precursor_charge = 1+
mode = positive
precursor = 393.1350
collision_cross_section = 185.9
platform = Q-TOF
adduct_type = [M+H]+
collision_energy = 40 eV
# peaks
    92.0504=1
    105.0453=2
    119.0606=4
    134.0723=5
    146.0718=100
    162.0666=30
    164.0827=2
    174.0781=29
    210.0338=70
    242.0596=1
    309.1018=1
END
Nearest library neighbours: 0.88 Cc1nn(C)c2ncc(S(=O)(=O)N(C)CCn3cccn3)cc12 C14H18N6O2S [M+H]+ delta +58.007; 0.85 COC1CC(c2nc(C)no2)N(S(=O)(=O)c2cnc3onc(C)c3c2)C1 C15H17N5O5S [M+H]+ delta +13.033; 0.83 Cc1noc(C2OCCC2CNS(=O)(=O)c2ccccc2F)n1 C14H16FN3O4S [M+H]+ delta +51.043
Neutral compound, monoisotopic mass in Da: 392.1267
Formulas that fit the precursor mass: C11H23F3N6O2S2 (+0.3 ppm), C16H20N6O4S (+2.7 ppm), C18H27Cl2FN2S (+5.4 ppm), C10H25ClN6O6S (+8.3 ppm), C16H23F2N2O5P (-9.0 ppm); 152 CHNOPSFCl formulas within 10 ppm
What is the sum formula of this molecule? C16H20N6O4S
Can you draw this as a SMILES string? COC1CC(c2nc(C)no2)N(S(=O)(=O)c2cnc3c(c2)c(C)nn3C)C1
